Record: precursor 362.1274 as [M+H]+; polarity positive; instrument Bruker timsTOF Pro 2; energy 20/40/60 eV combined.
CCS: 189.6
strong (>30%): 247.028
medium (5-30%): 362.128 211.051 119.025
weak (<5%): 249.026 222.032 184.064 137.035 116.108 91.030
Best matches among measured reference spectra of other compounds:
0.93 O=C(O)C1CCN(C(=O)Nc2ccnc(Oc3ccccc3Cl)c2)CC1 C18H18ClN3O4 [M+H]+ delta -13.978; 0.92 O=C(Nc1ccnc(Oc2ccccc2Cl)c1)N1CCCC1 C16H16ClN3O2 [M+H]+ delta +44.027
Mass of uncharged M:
361.1193
Formula:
C18H20ClN3O3
Precursor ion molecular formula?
C18H21ClN3O3+
Label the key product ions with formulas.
119.025 C6H3N2O+, 116.108 C6H14NO+
Neutral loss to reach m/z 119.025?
C12H18ClNO2
Structural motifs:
urea; benzene ring; pyridine; morpholine; aryl chloride
Suggested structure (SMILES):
CC1CN(C(=O)Nc2ccnc(Oc3ccccc3Cl)c2)CC(C)O1
